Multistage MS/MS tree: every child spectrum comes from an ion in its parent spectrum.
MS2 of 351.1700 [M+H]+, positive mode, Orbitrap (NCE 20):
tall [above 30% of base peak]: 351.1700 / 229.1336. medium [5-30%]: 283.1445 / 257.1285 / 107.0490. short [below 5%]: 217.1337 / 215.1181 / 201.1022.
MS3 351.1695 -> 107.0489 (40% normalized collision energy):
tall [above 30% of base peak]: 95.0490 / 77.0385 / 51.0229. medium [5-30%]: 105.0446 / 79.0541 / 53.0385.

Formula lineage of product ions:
C21H23N2O3+ -(C14H16N2O2)-> C7H7O+
Q: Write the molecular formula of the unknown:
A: C21H22N2O3
Q: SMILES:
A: O=C(COc1ccccc1)Nc1ccc2c(c1)N(C(=O)C1CC1)CCC2
